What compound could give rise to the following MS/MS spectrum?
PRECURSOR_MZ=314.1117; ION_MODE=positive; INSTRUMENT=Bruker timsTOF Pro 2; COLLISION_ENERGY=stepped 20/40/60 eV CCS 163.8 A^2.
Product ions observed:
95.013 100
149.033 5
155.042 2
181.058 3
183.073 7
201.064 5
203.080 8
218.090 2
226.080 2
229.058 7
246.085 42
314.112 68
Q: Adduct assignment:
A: [M+H]+
Q: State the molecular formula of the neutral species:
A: C14H14F3N3O2
Q: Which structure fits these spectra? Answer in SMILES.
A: O=C(c1ccco1)N1CCCC(c2cc(C(F)(F)F)[nH]n2)C1
Q: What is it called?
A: 1-(furan-2-carbonyl)-3-[5-(trifluoromethyl)-1H-pyrazol-3-yl]piperidine
